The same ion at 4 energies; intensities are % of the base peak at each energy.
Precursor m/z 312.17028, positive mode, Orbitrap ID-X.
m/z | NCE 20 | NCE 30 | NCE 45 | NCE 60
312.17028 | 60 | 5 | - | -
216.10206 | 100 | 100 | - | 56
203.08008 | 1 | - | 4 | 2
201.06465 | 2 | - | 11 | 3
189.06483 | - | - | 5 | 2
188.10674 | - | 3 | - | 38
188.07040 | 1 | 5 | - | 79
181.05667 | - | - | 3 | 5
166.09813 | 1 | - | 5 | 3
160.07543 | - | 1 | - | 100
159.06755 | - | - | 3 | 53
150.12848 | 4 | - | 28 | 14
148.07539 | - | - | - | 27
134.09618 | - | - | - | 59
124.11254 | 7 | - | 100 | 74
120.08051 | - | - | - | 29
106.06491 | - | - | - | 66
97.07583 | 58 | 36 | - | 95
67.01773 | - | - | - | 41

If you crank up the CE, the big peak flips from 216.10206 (C13H14NO2+) to 160.07543 (C10H10NO+).
1. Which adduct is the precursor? [M+H]+
2. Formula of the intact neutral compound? C18H21N3O2
3. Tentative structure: CCc1ccc(N2C(=O)CC(Cn3nc(C)cc3C)C2=O)cc1
4. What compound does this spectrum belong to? 3-[(3,5-dimethylpyrazol-1-yl)methyl]-1-(4-ethylphenyl)pyrrolidine-2,5-dione
